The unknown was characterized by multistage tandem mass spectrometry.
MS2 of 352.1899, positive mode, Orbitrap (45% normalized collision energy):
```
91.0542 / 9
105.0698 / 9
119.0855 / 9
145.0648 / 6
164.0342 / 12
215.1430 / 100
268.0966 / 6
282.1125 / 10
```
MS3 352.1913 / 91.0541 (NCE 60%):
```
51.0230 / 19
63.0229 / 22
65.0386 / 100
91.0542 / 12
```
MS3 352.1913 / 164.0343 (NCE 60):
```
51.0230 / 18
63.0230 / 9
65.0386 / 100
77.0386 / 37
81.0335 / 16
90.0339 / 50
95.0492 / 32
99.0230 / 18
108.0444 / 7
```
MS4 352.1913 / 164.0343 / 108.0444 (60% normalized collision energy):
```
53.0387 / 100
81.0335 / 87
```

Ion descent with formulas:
C22H26NO3+, minus C14H20 gives C8H6NO3+, minus C2O2 gives C6H6NO+
{"adduct": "[M+H]+", "formula": "C22H25NO3", "smiles": "O=C(O)c1ccc(NC(=O)c2ccc3c(c2)C(C)(C)CCC3(C)C)cc1"}
